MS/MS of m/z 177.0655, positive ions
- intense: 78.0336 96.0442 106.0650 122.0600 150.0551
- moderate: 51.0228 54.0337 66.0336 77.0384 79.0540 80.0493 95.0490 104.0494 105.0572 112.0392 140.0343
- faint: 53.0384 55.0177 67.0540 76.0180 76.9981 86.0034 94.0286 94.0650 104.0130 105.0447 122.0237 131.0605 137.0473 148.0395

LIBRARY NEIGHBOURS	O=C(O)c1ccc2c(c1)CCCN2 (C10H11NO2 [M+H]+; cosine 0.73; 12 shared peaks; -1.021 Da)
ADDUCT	[M+H]+
FORMULA	C9H8N2O2
RDBE	7
SMILES	Cc1ncn2ccc(C(=O)O)cc12
INSTRUMENT	Orbitrap ID-X
COLLISION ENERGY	NCE 60%
